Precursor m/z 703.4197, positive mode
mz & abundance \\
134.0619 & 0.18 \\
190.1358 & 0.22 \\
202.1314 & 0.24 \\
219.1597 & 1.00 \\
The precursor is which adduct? [2M+H]+. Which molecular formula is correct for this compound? C20H25N5O. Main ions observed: 219.1597 C12H19N4+; 190.1358 C11H16N3+; 134.0619 C8H8NO+. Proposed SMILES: Cc1cnccc1CC(=O)N1CC(c2nc(C3CC3)n[nH]2)C(C2CC2)C1. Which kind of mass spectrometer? Bruker timsTOF Pro 2. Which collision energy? 60 eV. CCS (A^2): 277.9.
